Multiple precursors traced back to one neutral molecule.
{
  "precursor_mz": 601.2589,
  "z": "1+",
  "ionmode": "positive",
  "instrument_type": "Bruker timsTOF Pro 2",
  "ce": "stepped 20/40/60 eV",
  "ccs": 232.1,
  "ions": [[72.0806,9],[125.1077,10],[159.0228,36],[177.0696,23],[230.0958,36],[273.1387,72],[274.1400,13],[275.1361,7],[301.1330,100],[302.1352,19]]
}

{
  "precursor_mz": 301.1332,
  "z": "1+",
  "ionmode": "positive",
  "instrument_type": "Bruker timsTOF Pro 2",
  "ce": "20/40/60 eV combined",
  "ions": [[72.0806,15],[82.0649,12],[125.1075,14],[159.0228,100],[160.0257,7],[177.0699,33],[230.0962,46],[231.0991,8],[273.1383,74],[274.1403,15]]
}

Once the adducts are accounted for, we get 300.1258 from 601.2589 as [2M+H]+; 300.1259 from 301.1332 as [M+H]+.
Anyone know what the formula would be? C12H20N4O3S. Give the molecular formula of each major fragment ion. from the [M+H]+ precursor, 273.1383 C11H21N4O2S+, 230.0962 C9H16N3O2S+, 177.0699 C6H13N2O2S+, 159.0228 C5H7N2O2S+, 72.0806 C4H10N+. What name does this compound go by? (3R)-4-[(3,5-dimethyl-1H-pyrazol-4-yl)sulfonyl]-3-ethyl-1,4-diazepan-2-one. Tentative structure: CCC1C(=O)NCCCN1S(=O)(=O)c1c(C)n[nH]c1C.
